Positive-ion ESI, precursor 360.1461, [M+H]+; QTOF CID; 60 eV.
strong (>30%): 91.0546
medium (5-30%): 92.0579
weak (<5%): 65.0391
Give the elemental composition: C20H17N5O2
Exercise: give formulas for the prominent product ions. 91.0546 C7H7+
m/z 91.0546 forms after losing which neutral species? C13H11N5O2
Which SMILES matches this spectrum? O=C(NCc1ccc(Cn2ccnc2)cc1)c1cc(-c2ccccn2)no1
